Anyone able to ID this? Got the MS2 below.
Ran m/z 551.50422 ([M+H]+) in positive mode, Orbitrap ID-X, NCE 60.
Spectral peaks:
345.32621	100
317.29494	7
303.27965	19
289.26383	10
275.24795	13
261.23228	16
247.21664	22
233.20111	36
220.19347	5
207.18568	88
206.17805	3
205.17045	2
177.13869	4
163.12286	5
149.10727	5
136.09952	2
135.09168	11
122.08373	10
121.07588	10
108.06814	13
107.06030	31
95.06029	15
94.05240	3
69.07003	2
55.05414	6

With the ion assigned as [M+H]+, the free molecule has mass 551.50422 - 1.0073 = 550.4969.
How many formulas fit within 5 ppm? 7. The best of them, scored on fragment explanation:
C26H60F2N10 -0.2 ppm, 10%
C36H62N4 -0.9 ppm, 99%
C33H63FN4O -3.0 ppm, 99%
C35H67ClN2 -4.2 ppm, 34%
Tie-break: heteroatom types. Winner C36H62N4 (-0.9 ppm, RDBE 8); runner-up C33H63FN4O needs more element kinds.
The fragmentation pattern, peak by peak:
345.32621 C23H41N2+, loss of C13H22N2
303.27965 C20H35N2+, loss of C16H28N2
261.23228 C17H29N2+, loss of C19H34N2
247.21664 C16H27N2+, loss of C20H36N2
233.20111 C15H25N2+, loss of C21H38N2
207.18568 C13H23N2+, loss of C23H40N2
107.06030 C6H7N2+, loss of C30H56N2
Everything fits Octenidine, C36H62N4, SMILES C(CCC)CCCCN=c1ccn(CCCCCCCCCCn2ccc(=NCCCCCCCC)cc2)cc1.
Is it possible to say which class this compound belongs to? Hydropyridines
